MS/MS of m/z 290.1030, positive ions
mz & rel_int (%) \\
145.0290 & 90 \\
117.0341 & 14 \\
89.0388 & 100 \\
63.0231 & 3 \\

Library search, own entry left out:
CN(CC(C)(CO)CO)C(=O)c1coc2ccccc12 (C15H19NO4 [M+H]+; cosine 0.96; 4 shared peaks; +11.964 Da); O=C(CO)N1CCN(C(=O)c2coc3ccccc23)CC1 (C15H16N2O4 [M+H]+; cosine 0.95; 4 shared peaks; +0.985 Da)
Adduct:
[M+H]+
Elemental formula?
C15H15NO5
Peak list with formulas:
145.0290 C9H5O2+, 117.0341 C8H5O+, 89.0388 C7H5+
In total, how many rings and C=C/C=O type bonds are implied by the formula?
9
Anyone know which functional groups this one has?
carboxylic acid; amide; benzene ring; morpholine; furan
What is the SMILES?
O=C(O)CC1CN(C(=O)c2coc3ccccc23)CCO1
Instrument:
Bruker timsTOF Pro 2
Collision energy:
60 eV
CCS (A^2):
161.3
